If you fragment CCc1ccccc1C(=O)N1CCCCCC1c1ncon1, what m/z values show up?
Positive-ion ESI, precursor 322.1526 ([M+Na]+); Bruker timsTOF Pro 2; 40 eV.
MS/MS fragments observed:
mz	norm. int.	ion
133.065	100	C9H9O+
105.070	20	C8H9+
115.054	7	C9H7+
91.055	2	C7H7+
